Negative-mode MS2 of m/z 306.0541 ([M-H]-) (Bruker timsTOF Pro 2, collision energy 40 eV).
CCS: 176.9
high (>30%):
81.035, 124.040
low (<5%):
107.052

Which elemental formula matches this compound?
C15H14ClNO4
Interpreted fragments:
124.040 C6H6NO2-, 81.035 C5H5O-
Identify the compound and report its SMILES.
Cc1ccc(C(=O)NC(CC(=O)O)c2cccc(Cl)c2)o1
